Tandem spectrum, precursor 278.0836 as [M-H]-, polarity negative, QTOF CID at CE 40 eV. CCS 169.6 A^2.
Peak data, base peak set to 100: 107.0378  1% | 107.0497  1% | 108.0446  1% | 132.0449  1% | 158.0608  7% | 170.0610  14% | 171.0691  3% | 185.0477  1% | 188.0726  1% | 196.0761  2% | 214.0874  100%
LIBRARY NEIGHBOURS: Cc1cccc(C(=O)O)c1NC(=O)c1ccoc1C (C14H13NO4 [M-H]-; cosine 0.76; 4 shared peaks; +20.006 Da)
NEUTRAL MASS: 279.0907
FORMULA: C14H14FNO4
PRECURSOR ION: C14H13FNO4-
FRAGMENTS: 214.0874 C13H12NO2-
NAME: 3-fluoro-4-{7-oxabicyclo[2.2.1]heptane-2-amido}benzoic acid
SMILES: O=C(O)c1ccc(NC(=O)C2CC3CCC2O3)c(F)c1
